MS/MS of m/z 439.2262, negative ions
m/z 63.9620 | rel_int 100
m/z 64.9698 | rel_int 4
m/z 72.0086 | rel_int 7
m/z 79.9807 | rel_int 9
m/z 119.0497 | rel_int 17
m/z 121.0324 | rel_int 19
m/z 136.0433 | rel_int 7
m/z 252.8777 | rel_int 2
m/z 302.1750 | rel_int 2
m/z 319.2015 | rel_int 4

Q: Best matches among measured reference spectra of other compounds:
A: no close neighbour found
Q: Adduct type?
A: [M-H]-
Q: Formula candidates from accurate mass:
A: C20H38F2N2O2S2 (-1.8 ppm), C22H36N2O5S (-2.3 ppm), C20H30F2N6O3 (-2.9 ppm), C20H35F3N2O3S (+3.2 ppm), C24H38FO2PS (+4.7 ppm); 56 CHNOPSFCl formulas within 5 ppm
Q: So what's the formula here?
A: C22H36N2O5S
Q: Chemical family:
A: Carboxylic acids and derivatives / Amino acids, peptides, and analogues
Q: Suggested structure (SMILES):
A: CCCCS(=O)(=O)NC(Cc1ccc(OCCCCC2CCNCC2)cc1)C(=O)O
Q: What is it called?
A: tirofiban
Q: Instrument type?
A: Orbitrap ID-X
Q: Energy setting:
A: NCE 60
